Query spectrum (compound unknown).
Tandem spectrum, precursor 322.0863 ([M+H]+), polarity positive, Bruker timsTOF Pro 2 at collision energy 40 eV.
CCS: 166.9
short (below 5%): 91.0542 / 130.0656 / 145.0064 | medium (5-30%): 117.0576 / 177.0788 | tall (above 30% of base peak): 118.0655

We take [M+H]+, so the intact neutral weighs 322.0863 - 1.0073 = 321.0790 Da.
There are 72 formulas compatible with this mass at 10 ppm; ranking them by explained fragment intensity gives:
C14H12F5NO2 +0.6 ppm, 100%
C12H9F2N7O2 +1.4 ppm, 100%
C7H12F5N7S -1.5 ppm, 100%
C14H15N3O4S +2.2 ppm, 100%
C19H12FNO3 -3.4 ppm, 100%
C14H12F5NO2 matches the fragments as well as C14H15N3O4S; still, the formula is C14H15N3O4S (+2.2 ppm, RDBE 9).
Going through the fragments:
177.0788 C10H11NO2+, loss of C4H5N2O2S
130.0656 C9H8N+, loss of C5H8N2O4S
118.0655 C8H8N+, loss of C6H8N2O4S
117.0576 C8H7N+, loss of C6H9N2O4S
These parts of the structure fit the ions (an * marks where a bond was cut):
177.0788 *N1CC(CC(=O)O)c2ccccc21
130.0656 *CC1CN(*)c2ccccc21
118.0655 *C1CN(*)c2ccccc21
117.0576 *C1CN(*)c2ccccc21
Conclusion: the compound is Cc1ncc(S(=O)(=O)N2CC(CC(=O)O)c3ccccc32)[nH]1, formula C14H15N3O4S.
